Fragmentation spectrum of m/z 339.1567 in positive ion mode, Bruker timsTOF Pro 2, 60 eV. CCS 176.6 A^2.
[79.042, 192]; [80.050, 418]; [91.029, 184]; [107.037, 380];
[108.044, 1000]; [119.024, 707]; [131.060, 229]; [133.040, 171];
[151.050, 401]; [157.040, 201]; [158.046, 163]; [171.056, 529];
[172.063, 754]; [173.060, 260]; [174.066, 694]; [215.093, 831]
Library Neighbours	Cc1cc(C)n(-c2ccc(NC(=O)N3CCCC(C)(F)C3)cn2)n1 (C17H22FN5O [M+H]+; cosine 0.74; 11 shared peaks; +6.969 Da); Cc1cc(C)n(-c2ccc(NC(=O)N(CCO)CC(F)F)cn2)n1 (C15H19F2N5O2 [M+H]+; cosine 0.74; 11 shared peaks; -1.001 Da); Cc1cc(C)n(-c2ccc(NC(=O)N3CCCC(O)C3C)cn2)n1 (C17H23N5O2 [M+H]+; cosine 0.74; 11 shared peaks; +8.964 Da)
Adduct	[M+H]+
Neutral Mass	338.1491
Candidate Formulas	C17H18N6O2 (+0.9 ppm), C9H19F5N6O2 (+1.4 ppm), C16H31ClOS2 (-3.1 ppm), C16H22F4O3 (-3.2 ppm); 54 CHNOPSFCl formulas within 10 ppm
Formula	C17H18N6O2
Fragments	215.093 C11H11N4O+, 119.024 C6H3N2O+, 108.044 C6H6NO+
Smiles	n1(C)cc(C(N)=O)cc1C(=O)Nc1ccc(-n2nc(C)cc2C)nc1
Name	N2-[6-(3,5-dimethyl-1H-pyrazol-1-yl)pyridin-3-yl]-1-methyl-1H-pyrrole-2,4-dicarboxamide
